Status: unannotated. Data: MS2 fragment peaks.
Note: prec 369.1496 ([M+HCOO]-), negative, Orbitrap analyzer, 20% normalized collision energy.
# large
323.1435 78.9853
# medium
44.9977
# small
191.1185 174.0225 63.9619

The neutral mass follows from [M+HCOO]- as 369.1496 - 44.9982 = 324.1514 Da.
Accurate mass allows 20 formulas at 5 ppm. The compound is C16H24N2O3S (+2.0 ppm, 6 rings plus double bonds).
Which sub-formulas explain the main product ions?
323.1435 C16H23N2O3S-, loss of formic acid from the adduct (CH2O2)
78.9853 CH3O2S-, loss of C16H22N2O3
Confirmed: CC(C)(C)c1ccc(NC(=O)N2CCC(S(C)(=O)=O)C2)cc1 (C16H24N2O3S).
